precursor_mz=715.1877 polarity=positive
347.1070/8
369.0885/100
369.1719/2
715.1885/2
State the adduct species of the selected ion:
[2M+Na]+
Deduce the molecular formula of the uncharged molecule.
C17H18N2O4S
Instrument:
Bruker timsTOF Pro 2
Energy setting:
20 eV
Collision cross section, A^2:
271.4
